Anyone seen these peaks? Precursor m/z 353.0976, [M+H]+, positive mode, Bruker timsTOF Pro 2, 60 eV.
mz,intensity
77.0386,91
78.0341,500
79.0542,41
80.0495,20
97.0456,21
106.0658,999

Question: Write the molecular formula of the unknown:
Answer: C16H17FN2O4S
Question: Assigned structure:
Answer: CC(c1ccccn1)N(C)S(=O)(=O)c1cc(C)cc(C(=O)O)c1F
Question: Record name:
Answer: 2-fluoro-5-methyl-3-{methyl[1-(pyridin-2-yl)ethyl]sulfamoyl}benzoic acid
